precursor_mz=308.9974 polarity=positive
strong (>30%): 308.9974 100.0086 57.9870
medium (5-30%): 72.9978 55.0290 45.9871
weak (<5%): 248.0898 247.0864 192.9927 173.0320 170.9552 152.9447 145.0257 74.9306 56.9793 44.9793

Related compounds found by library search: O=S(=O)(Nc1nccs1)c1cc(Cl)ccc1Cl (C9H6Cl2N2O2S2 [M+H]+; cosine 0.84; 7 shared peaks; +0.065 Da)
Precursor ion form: [M+H]+
What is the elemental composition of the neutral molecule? C10H7F3N2O2S2
Interpreted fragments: 100.0086 C3H4N2S+
Any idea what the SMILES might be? O=S(=O)(Nc1nccs1)c1cccc(C(F)(F)F)c1
MS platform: Orbitrap ID-X, MSn scans merged into one pseudo-MS2
Which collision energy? NCE 20/40/45/60 merged
